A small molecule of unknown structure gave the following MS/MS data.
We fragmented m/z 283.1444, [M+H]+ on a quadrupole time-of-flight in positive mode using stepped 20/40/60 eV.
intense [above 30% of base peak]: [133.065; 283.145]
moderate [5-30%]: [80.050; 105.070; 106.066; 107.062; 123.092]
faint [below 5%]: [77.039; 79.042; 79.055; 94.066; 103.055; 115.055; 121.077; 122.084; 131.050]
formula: C17H18N2O2
smiles: CC(NC(=O)C1CCc2cccc(O)c21)c1ccncc1
